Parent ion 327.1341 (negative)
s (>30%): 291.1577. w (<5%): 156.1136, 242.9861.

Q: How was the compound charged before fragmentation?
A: [M+Cl]-
Q: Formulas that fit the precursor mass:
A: C13H20N6O2 (-0.3 ppm), C18H22F2O (+2.8 ppm), C8H20F4N6O (+4.2 ppm); 9 CHNOPSFCl formulas within 5 ppm
Q: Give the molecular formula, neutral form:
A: C13H20N6O2
Q: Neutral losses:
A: ClH (hydrogen chloride) to 291.1577
Q: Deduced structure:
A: CNC(=O)CN1CCN(C(=O)Nc2ccnnc2C)CC1
Q: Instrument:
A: Orbitrap ID-X
Q: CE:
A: 20% (normalized)
